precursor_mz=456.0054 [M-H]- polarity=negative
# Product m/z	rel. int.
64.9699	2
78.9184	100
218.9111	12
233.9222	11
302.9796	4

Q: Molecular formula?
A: C17H20BrN3O3S2
Q: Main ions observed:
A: 302.9796 C10H12BrN2O2S-; 233.9222 C6H5BrNO2S-; 218.9111 C6H4BrO2S-; 78.9184 Br-
Q: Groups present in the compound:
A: sulfonamide, urea, benzene ring, piperazine, thiophene, aryl bromide
Q: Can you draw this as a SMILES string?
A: CC(NC(=O)N1CCN(S(=O)(=O)c2cccc(Br)c2)CC1)c1cccs1
Q: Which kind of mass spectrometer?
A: Orbitrap ID-X
Q: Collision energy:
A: NCE 60%
